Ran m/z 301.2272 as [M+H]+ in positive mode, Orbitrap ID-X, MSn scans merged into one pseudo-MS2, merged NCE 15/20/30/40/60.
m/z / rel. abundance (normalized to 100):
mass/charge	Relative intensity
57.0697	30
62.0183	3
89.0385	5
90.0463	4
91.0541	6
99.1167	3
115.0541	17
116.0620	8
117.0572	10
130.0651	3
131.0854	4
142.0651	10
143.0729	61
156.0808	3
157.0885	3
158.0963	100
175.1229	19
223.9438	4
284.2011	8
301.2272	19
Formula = C19H28N2O
Smiles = CCCC(CCC)C(=O)NCCc1c[nH]c2ccc(C)cc12
